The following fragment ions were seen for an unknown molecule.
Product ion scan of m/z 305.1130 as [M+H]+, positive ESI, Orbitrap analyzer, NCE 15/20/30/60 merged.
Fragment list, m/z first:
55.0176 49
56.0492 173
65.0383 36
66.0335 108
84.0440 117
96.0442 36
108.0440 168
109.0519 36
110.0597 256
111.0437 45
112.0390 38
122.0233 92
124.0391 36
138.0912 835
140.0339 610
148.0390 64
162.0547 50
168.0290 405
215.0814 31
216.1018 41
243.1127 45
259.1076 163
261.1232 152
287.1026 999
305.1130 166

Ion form [M+H]+; neutral M computed as 305.1130 - 1.0073 = 304.1057.
Within 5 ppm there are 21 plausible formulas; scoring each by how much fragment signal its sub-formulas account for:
C13H18F2N2O2S +0.1 ppm, 97%
C15H16N2O5 -0.7 ppm, 100%
C10H17ClN6O3 +2.2 ppm, 98%
C9H17N6O4P +2.7 ppm, 70%
C12H17FN2O6 -4.4 ppm, 97%
Given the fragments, C15H16N2O5 is the most plausible formula (-0.7 ppm; RDBE 9).
Fragment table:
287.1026 C15H15N2O4+, loss of water (H2O)
168.0290 C7H6NO4+, loss of C8H11NO
140.0339 C6H6NO3+, loss of C9H11NO2
138.0912 C8H12NO+, loss of C7H5NO4
110.0597 C6H8NO+, loss of C9H9NO4
108.0440 C6H6NO+, loss of C9H11NO4
56.0492 C3H6N+, loss of C12H11NO5
Matched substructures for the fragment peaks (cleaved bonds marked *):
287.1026 *C(=O)c1ncoc1CCC(=O)Nc1ccc(OCC)cc1
168.0290 *C(=O)CCc1ocnc1C(=O)O
140.0339 *CCc1ocnc1C(=O)O
138.0912 *Nc1ccc(OCC)cc1
Final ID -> CCOc1ccc(NC(=O)CCc2ocnc2C(=O)O)cc1 | C15H16N2O5
